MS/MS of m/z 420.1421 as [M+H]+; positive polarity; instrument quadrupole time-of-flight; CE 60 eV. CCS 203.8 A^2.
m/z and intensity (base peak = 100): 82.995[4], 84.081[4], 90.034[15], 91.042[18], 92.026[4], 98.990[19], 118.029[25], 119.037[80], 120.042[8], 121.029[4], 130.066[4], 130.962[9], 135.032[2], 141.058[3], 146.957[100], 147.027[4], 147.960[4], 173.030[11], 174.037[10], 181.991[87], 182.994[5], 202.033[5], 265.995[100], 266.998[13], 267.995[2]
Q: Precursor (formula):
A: C20H26N3O3S2+
Q: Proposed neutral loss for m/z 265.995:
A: C9H18N2
Q: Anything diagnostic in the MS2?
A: 84.081 = tetrahydropyridinium (piperidine type)
Q: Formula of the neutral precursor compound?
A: C20H25N3O3S2
Q: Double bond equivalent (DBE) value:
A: 10
Q: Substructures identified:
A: amide, tertiary amine, aniline nitrogen, sulfonamide, benzene ring, piperidine, pyrrolidine
Q: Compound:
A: N-{4-[4-(pyrrolidin-1-yl)piperidine-1-carbonyl]phenyl}thiophene-2-sulfonamide
Q: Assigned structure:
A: O=C(c1ccc(NS(=O)(=O)c2cccs2)cc1)N1CCC(N2CCCC2)CC1
